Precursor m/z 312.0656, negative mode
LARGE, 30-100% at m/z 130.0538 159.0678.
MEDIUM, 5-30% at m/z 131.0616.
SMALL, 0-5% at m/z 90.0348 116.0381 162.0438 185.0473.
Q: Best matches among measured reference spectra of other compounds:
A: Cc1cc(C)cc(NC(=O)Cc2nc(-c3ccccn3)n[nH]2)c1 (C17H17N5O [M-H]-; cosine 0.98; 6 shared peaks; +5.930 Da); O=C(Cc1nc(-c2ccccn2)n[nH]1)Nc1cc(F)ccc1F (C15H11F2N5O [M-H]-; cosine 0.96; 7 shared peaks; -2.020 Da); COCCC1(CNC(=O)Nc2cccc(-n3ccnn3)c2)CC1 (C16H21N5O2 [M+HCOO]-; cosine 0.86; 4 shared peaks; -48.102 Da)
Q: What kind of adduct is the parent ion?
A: [M-H]-
Q: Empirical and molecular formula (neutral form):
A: C15H12ClN5O
Q: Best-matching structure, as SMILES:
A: O=C(Cc1nc(-c2ccccn2)n[nH]1)Nc1ccc(Cl)cc1
Q: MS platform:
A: Orbitrap ID-X
Q: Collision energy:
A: NCE 60%
